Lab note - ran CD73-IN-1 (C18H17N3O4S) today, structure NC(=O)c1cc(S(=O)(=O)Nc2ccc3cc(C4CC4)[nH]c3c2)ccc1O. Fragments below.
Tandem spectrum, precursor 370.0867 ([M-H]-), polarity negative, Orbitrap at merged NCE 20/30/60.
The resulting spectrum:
41.998 = 85;
118.030 = 129;
135.033 = 377;
136.040 = 584;
151.027 = 86;
198.994 = 247;
200.002 = 999;
370.085 = 890
